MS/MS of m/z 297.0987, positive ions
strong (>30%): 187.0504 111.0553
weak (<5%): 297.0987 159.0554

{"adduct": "[M+H]+", "candidate_formulas": "C9H17ClF4N2O2 (-0.2 ppm), C15H12N4O3 (+1.6 ppm), C15H20O2S2 (+3.2 ppm); 20 CHNOPSFCl formulas within 5 ppm", "formula": "C15H12N4O3", "precursor_ion": "C15H13N4O3+", "fragments": "187.0504 C10H7N2O2+; 111.0553 C5H7N2O+", "smiles": "O=C(Cc1n[nH]c(=O)c2ccccc12)Nc1ccc[nH]c1=O", "instrument": "Orbitrap ID-X", "collision_energy": "NCE 15"}
